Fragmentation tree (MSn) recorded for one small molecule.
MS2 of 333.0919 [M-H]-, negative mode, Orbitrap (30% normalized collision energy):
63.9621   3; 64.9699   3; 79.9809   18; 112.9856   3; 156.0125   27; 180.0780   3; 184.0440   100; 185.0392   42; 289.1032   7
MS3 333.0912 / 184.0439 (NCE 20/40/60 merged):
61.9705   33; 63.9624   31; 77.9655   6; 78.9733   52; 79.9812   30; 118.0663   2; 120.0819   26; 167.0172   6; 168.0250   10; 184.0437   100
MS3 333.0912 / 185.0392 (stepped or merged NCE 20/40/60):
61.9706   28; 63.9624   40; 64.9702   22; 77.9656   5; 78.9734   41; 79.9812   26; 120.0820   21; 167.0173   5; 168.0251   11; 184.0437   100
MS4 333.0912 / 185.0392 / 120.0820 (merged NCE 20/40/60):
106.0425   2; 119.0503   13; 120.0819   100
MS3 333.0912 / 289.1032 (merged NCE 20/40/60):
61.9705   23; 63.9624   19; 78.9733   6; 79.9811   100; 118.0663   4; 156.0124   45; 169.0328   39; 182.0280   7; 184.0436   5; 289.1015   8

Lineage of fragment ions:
C16H17N2O4S-, minus C8H7NO2 gives C8H10NO2S-
C16H17N2O4S-, minus C9H8O2 gives C7H9N2O2S-
C16H17N2O4S-, minus CO2 gives C15H17N2O2S-
FORMULA	C16H18N2O4S
SMILES	O=S(=O)(NC(C)c1cccnc1)c1ccc(CC)c(C(=O)O)c1
